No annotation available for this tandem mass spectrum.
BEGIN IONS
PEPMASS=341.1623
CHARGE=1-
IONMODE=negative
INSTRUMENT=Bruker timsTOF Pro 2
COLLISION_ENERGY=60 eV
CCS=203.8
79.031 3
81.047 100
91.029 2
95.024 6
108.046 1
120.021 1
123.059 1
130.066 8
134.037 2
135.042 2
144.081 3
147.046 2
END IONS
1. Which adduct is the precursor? [M-H]-
2. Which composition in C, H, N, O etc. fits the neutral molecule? C18H22N4O3
3. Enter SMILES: Cc1ccc(N2CCN(C(=O)c3cc(C(=O)O)nn3C)CC2)c(C)c1
